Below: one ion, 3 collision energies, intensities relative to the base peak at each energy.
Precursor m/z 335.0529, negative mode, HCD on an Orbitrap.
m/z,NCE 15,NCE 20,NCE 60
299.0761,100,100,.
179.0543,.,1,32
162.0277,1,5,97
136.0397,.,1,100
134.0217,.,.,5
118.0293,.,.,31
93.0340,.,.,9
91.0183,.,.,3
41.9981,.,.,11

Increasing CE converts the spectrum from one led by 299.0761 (C12H10F3N4O2-) to one led by 136.0397 (C7H6NO2-).
{"adduct": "[M+Cl]-", "formula": "C12H11F3N4O2", "smiles": "CC(NC(=O)c1ccccc1O)c1nc(C(F)(F)F)n[nH]1"}
